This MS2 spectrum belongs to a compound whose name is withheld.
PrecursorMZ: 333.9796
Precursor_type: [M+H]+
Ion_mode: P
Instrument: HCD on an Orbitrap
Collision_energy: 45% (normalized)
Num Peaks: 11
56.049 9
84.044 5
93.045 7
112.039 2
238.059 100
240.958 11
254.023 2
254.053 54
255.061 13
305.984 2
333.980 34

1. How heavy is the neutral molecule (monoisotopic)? 332.9725
2. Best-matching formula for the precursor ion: C11H8BrF3N3O+
3. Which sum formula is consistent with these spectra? C11H7BrF3N3O
4. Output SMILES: Oc1cccnc1Nc1ncc(C(F)(F)F)cc1Br
